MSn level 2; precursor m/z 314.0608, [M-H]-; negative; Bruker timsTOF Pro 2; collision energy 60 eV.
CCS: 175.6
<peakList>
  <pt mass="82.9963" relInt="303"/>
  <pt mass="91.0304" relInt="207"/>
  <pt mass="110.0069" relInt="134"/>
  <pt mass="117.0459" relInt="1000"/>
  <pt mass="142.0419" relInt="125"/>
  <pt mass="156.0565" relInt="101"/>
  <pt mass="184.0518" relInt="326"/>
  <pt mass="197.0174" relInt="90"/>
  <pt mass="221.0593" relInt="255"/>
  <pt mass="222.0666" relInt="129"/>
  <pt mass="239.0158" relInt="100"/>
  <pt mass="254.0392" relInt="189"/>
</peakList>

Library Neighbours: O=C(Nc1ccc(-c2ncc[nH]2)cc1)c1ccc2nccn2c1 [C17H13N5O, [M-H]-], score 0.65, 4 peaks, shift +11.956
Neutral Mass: 315.0678
Candidate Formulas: C15H13N3O3S (+1.0 ppm), C14H18ClNO3S (-4.8 ppm), C16H14NO4P (+6.4 ppm); 62 CHNOPSFCl formulas within 10 ppm
Formula: C15H13N3O3S
Fragments: 254.0392 C13H8N3OS-, 142.0419 C8H4N3-, 117.0459 C7H5N2-, 110.0069 C5H4NS-
Rdbe: 11
Smiles: c1cc(C(=O)Nc2cc(C)c(C(=O)OC)s2)cn2ccnc12
